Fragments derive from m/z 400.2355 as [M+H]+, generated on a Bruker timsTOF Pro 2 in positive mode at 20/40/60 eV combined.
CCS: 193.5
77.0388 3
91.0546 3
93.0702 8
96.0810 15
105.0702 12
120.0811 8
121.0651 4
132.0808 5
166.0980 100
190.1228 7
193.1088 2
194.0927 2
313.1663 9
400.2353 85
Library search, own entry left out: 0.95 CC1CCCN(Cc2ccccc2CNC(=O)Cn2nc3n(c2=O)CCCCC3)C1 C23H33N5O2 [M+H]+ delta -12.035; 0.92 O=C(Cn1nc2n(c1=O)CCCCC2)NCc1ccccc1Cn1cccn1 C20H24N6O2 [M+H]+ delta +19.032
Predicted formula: C21H29N5O3
Any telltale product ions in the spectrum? 91.0546 = benzyl/tropylium; 77.0388 = phenyl
What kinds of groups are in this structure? amide; tertiary amine; benzene ring; morpholine
In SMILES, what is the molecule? O=C(Cn1nc2n(c1=O)CCCCC2)NCc1ccccc1CN1CCOCC1
